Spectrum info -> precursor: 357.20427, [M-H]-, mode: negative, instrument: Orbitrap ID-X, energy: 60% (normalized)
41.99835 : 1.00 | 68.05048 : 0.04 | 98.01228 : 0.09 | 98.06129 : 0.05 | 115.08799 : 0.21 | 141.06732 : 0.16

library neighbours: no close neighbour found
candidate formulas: C18H26N6O2 (-0.5 ppm), C10H30N8O4S (+1.3 ppm), C13H26F4N6O (+3.1 ppm); 17 CHNOPSFCl formulas within 5 ppm
formula: C18H26N6O2
fragments: 141.06732 C6H9N2O2-, 115.08799 C5H11N2O-, 41.99835 CNO-
rdbe: 9
smiles: CCCc1c(NC(=O)NC(CCC)C(N)=O)cnn1-c1cc(C)ccn1
